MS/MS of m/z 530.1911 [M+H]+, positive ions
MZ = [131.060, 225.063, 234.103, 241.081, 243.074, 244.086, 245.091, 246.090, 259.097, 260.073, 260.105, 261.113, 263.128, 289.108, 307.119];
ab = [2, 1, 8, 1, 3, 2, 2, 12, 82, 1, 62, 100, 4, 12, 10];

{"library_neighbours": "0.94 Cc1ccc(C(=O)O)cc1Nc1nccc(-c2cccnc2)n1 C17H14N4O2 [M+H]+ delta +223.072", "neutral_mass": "529.1838", "candidate_formulas": "C28H22F3N7O (+0.1 ppm), C14H34ClFN7O9P (+1.9 ppm), C20H29FN7O7P (-2.2 ppm), C14H28F5N9O5S (-3.0 ppm); 206 CHNOPSFCl formulas within 5 ppm", "formula": "C28H22F3N7O", "rdbe": "20", "class": "Benzene and substituted derivatives / Anilides", "smiles": "Cc1cn(-c2cc(NC(=O)c3ccc(C)c(Nc4nccc(-c5cccnc5)n4)c3)cc(C(F)(F)F)c2)cn1", "name": "Nilotinib", "instrument": "Orbitrap ID-X", "collision_energy": "NCE 60"}
